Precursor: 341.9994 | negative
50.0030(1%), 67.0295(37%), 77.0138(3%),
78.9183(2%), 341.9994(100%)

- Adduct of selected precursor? [M-H]-
- What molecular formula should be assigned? C14H10BrN5O
- State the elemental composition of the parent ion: C14H9BrN5O-
- Anyone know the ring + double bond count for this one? 12
- Any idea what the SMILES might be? O=C(Nc1cccc(Br)c1)c1ccc(-n2ccnc2)nn1
- MS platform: Orbitrap ID-X
- Energy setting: NCE 20%
